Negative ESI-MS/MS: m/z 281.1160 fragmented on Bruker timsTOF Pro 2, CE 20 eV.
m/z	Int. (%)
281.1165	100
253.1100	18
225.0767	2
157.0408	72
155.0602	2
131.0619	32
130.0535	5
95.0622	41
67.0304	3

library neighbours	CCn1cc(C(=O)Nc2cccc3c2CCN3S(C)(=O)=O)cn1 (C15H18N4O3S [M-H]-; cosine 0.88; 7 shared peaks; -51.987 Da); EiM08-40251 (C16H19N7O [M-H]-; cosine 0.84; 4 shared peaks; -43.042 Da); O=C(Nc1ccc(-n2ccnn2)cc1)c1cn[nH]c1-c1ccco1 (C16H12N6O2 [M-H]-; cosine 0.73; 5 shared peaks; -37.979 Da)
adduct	[M-H]-
neutral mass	282.1229
formula	C14H14N6O
fragments	95.0622 C5H7N2-, 67.0304 C3H3N2-
groups	amide; benzene ring; pyrazole
smiles	n1nccn1-c1ccc(NC(=O)c2cnn(CC)c2)cc1
